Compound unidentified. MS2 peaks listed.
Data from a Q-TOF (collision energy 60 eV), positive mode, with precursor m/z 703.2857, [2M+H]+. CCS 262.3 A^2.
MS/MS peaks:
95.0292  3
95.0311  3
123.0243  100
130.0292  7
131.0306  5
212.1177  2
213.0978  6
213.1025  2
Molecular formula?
C20H18FN3O2
Connectivity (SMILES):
N#Cc1cccc(C(=O)N2CCC(NC(=O)c3ccc(F)cc3)CC2)c1
